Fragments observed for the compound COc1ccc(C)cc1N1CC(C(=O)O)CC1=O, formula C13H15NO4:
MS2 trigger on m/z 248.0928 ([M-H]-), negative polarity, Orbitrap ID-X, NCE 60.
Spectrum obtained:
**30-100%** 121.053 [C7H7NO-]; 148.040 [C8H6NO2-]
**5-30%** 55.019 [C3H3O-]; 92.014 [C5H2NO-]; 99.009 [C4H3O3-]
